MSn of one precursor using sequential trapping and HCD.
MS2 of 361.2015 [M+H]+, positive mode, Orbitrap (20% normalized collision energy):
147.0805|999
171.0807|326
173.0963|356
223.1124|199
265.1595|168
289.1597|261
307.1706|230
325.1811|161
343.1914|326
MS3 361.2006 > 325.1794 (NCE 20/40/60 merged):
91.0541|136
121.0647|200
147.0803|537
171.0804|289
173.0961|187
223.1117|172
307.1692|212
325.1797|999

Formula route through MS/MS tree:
C21H29O5+ -(H4O2)-> C21H25O3+
{"formula": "C21H28O5", "smiles": "CC12C=CC(=O)C=C1CCC1C2C(O)CC2(C)C1CCC2(O)C(=O)CO", "name": "prednisolone"}
